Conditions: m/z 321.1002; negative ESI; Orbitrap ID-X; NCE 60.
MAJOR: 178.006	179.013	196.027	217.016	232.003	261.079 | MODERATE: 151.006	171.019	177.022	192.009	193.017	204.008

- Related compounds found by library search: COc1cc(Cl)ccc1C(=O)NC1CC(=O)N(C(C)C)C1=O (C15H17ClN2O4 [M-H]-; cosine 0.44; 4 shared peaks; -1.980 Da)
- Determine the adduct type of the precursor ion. [M-H]-
- Theoretical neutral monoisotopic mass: 322.1084
- What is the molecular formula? C16H19ClN2O3
- Main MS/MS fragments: 261.079 C14H14ClN2O-, 217.016 C11H6ClN2O-, 196.027 C11H4N2O2-
- Structure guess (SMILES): COC(=O)c1c(NCCC(C)C)c2cccc(Cl)c2[nH]c1=O
- Can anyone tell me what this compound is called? METHYL 8-CHLORO-4-[(3-METHYLBUTYL)AMINO]-2-OXO-1,2-DIHYDROQUINOLINE-3-CARBOXYLATE
